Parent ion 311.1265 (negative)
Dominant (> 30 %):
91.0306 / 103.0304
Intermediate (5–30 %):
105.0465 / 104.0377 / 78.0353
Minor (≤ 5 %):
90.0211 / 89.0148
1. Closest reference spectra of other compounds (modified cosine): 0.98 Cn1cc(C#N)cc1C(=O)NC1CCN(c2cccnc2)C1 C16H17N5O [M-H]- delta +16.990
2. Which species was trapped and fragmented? [M-H]-
3. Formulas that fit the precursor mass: C15H16N6O2 (+1.0 ppm), C15H24N2OS2 (+2.5 ppm), C14H21ClN4O2 (-4.9 ppm); 40 CHNOPSFCl formulas within 10 ppm
4. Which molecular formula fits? C15H16N6O2
5. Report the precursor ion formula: C15H15N6O2-
6. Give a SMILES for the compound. Cn1cc(N2CCC(NC(=O)c3cc(C#N)cn3C)C2=O)cn1
7. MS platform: Bruker timsTOF Pro 2
8. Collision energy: 60 eV
9. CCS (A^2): 180.6
